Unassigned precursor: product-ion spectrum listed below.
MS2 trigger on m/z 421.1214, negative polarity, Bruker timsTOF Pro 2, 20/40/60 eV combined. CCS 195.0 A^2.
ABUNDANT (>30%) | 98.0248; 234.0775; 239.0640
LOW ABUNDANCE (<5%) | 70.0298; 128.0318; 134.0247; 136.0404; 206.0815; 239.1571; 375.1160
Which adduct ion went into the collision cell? [M+HCOO]-
Formula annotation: C19H18F2N2O4
Annotated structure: COc1cc(CNC(=O)C2CC(=O)N(c3cc(F)cc(F)c3)C2)ccc1O
